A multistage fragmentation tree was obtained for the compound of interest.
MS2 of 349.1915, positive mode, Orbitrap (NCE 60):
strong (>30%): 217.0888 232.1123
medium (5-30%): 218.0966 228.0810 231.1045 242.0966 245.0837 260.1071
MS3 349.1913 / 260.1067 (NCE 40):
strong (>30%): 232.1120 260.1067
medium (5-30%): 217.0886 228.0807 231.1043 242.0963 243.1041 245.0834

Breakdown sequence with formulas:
C22H25N2O2+, minus C4H11NO gives C18H14NO+
ADDUCT: [M+H]+
FORMULA: C22H24N2O2
SMILES: Cc1ccc(C(=CCN2CCCC2)c2cccc(C=CC(=O)O)n2)cc1
NAME: Acrivastine
